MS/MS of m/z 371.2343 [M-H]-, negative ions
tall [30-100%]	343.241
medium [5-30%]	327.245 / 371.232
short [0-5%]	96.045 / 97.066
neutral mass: 372.2413
candidate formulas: C22H32N2O3 (+0.8 ppm), C19H36ClF3O (+2.4 ppm), C16H33N6O2P (+3.5 ppm), C12H33FN8O2S (-4.2 ppm), C21H37ClO3 (-4.2 ppm); 30 CHNOPSFCl formulas within 10 ppm
formula: C22H32N2O3
fragments: 343.241 C21H31N2O2-, 327.245 C21H31N2O-
neutral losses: CO (carbon monoxide) to 343.241; CO2 (carbon dioxide) to 327.245
smiles: c1(C)ccc(CCC2CCN(C3CCCCN(CC(=O)O)C3=O)CC2)cc1
name: 2-(3-{4-[2-(4-methylphenyl)ethyl]piperidin-1-yl}-2-oxoazepan-1-yl)acetic acid
instrument: Bruker timsTOF Pro 2
collision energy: 40 eV
ccs: 209.2
